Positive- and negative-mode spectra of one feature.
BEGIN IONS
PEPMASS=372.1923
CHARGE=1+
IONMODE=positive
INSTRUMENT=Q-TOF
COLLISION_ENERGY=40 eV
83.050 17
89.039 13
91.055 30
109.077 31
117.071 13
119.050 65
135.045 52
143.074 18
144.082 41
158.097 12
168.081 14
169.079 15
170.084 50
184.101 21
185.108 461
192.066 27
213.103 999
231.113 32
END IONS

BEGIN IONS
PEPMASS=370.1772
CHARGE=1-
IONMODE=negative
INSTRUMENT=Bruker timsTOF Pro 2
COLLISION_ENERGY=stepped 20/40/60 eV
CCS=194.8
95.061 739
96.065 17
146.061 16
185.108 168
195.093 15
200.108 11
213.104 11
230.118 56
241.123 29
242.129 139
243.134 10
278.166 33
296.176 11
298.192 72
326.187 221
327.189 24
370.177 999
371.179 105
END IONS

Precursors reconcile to 371.1850 from 372.1923 as [M+H]+, 371.1845 from 370.1772 as [M-H]-.
Question: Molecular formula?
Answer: C20H25N3O4
Question: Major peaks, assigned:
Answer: from the [M+H]+ precursor, 213.103 C13H13N2O+; 185.108 C12H13N2+; 170.084 C11H10N2+; 119.050 C8H7O+; 109.077 C6H9N2+
Question: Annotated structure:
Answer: Cc1cc(C)n(Cc2cccc(C(=O)N(CC(=O)O)C3CCOCC3)c2)n1
